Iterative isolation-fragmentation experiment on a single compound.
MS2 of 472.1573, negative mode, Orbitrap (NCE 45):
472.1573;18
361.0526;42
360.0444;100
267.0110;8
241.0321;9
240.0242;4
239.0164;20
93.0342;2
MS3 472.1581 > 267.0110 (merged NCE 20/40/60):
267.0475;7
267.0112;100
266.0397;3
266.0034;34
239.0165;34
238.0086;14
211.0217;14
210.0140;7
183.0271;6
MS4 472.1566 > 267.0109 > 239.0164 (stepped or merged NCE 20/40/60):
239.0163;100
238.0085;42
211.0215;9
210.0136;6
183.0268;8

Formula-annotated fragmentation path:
C28H26NO4S- -(C13H19NO)-> C15H7O3S- -(CO)-> C14H7O2S-
Adduct: [M-H]-
Formula: C28H27NO4S
Smiles: C1CCCN(CCOc2ccc(C(=O)c3c(-c4ccc(O)cc4)sc4cc(O)ccc34)cc2)C1
Name: raloxifene
